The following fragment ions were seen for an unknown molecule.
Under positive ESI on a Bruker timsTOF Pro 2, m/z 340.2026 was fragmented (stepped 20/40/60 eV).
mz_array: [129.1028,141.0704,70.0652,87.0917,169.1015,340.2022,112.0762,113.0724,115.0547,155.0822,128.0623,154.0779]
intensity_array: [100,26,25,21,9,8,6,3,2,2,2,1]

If [M+H]+ is correct, the neutral compound is 340.2026 - 1.0073 = 339.1953 Da.
Mass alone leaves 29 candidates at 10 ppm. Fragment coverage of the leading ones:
C20H25N3O2 +1.9 ppm, 99%
C10H23F2N9O2 +3.1 ppm, 97%
C13H22FN9O +6.5 ppm, 97%
Tied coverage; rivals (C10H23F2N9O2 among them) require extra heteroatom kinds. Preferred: C20H25N3O2, +1.9 ppm, RDBE 10.
Taking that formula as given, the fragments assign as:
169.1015 C13H13+, loss of C7H13N3O2
141.0704 C11H9+, loss of C9H17N3O2
129.1028 C6H13N2O+, loss of C14H13NO
112.0762 C6H10NO+, loss of C14H16N2O
87.0917 C4H11N2+, loss of C16H15NO2
70.0652 C4H8N+, loss of C16H18N2O2; pyrrolinium (proline/pyrrolidine immonium)
The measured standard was 3-(1-acetylpyrrolidin-3-yl)-1-[1-(naphthalen-2-yl)propan-2-yl]urea (C20H25N3O2), SMILES c12ccccc1cc(CC(C)NC(=O)NC1CCN(C(C)=O)C1)cc2.
